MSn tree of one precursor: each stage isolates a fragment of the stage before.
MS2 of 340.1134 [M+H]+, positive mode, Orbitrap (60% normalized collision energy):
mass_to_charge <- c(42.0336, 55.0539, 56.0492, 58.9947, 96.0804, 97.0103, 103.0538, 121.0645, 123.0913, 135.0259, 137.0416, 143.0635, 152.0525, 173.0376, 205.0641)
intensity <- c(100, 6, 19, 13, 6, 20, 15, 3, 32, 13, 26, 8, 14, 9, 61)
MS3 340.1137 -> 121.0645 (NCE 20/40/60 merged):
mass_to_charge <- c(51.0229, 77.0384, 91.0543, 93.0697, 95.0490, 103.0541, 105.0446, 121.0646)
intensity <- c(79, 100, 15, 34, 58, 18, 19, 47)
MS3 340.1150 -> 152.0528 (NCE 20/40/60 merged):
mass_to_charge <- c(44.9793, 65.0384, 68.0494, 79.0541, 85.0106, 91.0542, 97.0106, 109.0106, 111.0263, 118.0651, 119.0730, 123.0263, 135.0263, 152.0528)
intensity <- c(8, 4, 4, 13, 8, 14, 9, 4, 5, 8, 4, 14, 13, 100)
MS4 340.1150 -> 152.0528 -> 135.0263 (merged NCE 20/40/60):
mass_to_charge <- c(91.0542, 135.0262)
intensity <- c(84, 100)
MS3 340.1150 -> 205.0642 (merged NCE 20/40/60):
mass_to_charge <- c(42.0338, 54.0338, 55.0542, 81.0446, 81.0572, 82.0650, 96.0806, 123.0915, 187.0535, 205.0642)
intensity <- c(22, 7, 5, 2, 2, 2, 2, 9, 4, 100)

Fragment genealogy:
C15H22N3O2S2+ -(C7H12N2O2S)-> C8H10NS+ -(H3N)-> C8H7S+
FORMULA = C15H21N3O2S2
SMILES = CC(C)c1nc(S(=O)(=O)N2CCC(c3ccsc3)C2)cn1C
